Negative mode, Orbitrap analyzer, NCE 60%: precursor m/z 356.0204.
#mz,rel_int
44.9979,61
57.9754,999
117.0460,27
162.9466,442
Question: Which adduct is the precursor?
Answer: [M+HCOO]-
Question: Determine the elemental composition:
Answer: C12H13N3OS3
Question: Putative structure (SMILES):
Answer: CSc1nsc(SCCC(=O)Nc2ccccc2)n1
